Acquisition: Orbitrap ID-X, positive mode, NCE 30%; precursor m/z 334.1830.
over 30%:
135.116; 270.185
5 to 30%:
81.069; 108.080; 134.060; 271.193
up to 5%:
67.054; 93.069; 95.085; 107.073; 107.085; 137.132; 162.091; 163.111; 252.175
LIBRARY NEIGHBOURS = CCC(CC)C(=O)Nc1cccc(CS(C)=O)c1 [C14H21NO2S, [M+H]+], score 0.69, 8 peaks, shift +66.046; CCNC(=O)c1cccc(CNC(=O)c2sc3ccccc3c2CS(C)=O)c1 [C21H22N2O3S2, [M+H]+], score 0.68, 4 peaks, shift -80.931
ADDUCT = [M+H]+
FORMULA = C19H27NO2S
PRECURSOR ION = C19H28NO2S+
FRAGMENTS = 270.185 C18H24NO+, 135.116 C10H15+, 108.080 C7H10N+
NAME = N-[3-(methanesulfinylmethyl)phenyl]-decahydronaphthalene-2-carboxamide
SMILES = C1CCC2CCC(C(=O)Nc3cccc(C[S+](C)[O-])c3)CC2C1
